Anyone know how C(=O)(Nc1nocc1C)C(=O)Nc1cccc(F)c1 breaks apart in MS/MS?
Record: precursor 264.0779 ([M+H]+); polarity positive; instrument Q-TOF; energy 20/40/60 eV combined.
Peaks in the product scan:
125.035 100 C5H5N2O2+
110.040 16 C6H5FN+
99.056 15 C4H7N2O+
95.029 15 C6H4F+
264.079 12 C12H11FN3O3+
112.056 11 C6H7FN+
138.035 9 C7H5FNO+
69.008 6 C2HN2O+
83.029 6
75.023 2 C6H3+
Collision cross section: 160.0
